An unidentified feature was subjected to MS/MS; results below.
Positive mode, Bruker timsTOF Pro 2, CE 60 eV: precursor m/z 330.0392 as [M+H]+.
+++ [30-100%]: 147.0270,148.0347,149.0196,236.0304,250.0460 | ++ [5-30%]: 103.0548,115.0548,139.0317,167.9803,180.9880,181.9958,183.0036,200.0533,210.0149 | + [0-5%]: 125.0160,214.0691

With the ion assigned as [M+H]+, the free molecule has mass 330.0392 - 1.0073 = 329.0319.
Taking C14H16ClNO2S2 from the 97 candidates at 10 ppm (+2.5 ppm error, RDBE 7).
Main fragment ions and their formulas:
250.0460 C13H13ClNS+, loss of CH4O2S
236.0304 C12H11ClNS+, loss of C2H6O2S
214.0691 C13H12NS+, loss of CH5ClO2S
210.0149 C10H9ClNS+, loss of C4H8O2S
200.0533 C12H10NS+, loss of C2H7ClO2S
The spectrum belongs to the C14H16ClNO2S2 compound Cc1sc(C(C)(C)S(C)(=O)=O)nc1-c1ccc(Cl)cc1.
